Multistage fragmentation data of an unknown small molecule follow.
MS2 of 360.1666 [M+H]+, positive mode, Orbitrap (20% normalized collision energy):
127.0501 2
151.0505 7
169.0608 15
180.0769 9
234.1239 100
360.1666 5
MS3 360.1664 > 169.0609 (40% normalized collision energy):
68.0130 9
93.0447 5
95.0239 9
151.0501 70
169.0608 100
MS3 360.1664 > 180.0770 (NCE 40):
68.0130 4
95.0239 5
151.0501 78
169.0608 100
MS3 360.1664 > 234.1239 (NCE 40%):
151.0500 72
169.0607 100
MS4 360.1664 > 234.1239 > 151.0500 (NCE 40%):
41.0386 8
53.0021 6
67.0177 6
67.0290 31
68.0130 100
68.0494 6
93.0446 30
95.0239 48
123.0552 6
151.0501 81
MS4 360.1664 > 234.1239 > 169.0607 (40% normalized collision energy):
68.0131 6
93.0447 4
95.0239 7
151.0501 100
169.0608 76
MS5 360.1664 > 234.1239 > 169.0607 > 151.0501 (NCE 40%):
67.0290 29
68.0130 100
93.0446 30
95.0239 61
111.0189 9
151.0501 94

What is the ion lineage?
C17H22N5O4+ -(C9H12N2O2)-> C8H10N3O2+
C17H22N5O4+ -(C5H6N2O2)-> C12H16N3O2+ -(C5H9N)-> C7H7N2O2+
formula	C17H21N5O4
smiles	COc1cnc(OC2CCN(C(=O)c3cc4n(n3)CCCO4)CC2)nc1
